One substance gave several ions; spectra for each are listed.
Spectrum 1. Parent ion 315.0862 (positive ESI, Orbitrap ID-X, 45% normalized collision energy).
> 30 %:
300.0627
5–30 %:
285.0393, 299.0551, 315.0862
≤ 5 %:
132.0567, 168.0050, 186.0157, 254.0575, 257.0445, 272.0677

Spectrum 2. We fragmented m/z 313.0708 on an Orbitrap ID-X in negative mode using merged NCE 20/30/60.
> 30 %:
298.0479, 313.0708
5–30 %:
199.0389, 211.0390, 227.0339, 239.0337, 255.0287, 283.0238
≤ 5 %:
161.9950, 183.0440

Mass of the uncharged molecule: 314.0789 from 315.0862 as [M+H]+, 314.0781 from 313.0708 as [M-H]-.
- State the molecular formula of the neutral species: C17H14O6
- What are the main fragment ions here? from the [M+H]+ precursor, 300.0627 C16H12O6+, 299.0551 C16H11O6+, 285.0393 C15H9O6+
- What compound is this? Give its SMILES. COc1ccc(-c2coc3cc(O)c(OC)c(O)c3c2=O)cc1
- Assigned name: Irisolidone
- Known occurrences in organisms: Pueraria montana, Iris tingitana and 6 more
